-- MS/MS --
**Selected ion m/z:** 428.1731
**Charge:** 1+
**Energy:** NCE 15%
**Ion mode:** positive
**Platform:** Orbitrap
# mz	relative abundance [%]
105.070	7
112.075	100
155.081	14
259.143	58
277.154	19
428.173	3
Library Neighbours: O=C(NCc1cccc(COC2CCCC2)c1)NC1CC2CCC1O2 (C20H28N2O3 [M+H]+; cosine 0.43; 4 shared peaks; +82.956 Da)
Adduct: [M+H]+
Candidate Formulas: C23H26ClN3O3 (-1.0 ppm), C18H29ClF3N3OS (-3.2 ppm), C13H26F5N5O3S (-4.3 ppm), C20H33Cl2F2NS (-4.8 ppm); 75 CHNOPSFCl formulas within 5 ppm
Formula: C23H26ClN3O3
Name: 1-(6-CHLORO-3,4-DIHYDRO-2H-1,4-BENZOXAZINE-4-CARBONYL)-N-(1-PHENYLETHYL)PIPERIDINE-4-CARBOXAMIDE
Smiles: CC(NC(=O)C1CCN(C(=O)N2CCOc3ccc(Cl)cc32)CC1)c1ccccc1
